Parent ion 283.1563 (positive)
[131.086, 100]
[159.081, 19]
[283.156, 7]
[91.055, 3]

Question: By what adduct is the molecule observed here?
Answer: [M+H]+
Question: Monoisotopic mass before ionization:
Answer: 282.1481
Question: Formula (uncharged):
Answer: C16H18N4O
Question: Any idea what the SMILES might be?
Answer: Cc1ccccc1C1(C(=O)N2CC(n3cncn3)C2)CC1
Question: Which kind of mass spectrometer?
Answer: Bruker timsTOF Pro 2
Question: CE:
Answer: 20 eV
